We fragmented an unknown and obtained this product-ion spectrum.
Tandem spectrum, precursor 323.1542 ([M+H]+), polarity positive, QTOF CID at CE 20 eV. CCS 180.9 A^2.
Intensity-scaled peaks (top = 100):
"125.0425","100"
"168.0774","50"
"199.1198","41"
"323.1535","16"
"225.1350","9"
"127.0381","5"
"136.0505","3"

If [M+H]+ is correct, the neutral compound is 323.1542 - 1.0073 = 322.1469 Da.
Of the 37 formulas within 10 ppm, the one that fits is C15H22N4O2S (+1.8 ppm, RDBE 7).
Top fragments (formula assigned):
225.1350 C10H17N4O2+, loss of C5H6S
199.1198 C8H15N4O2+, loss of C7H8S
168.0774 C7H10N3O2+, loss of C8H13NS
136.0505 C6H6N3O+, loss of C9H17NOS
125.0425 C7H9S+, loss of C8H14N4O2
These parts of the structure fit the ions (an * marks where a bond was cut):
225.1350 *C(C)N(C)C(=O)Nc1cnn(CCOC)c1
199.1198 *N(C)C(=O)Nc1cnn(CCOC)c1
168.0774 *C(=O)Nc1cnn(CCOC)c1
136.0505 *CCn1cc(NC(*)=O)cn1
Verdict: 3-[1-(2-methoxyethyl)-1H-pyrazol-4-yl]-1-methyl-1-[1-(5-methylthiophen-2-yl)ethyl]urea, formula C15H22N4O2S, SMILES CC(c1ccc(C)s1)N(C)C(=O)Nc1cnn(CCOC)c1.
The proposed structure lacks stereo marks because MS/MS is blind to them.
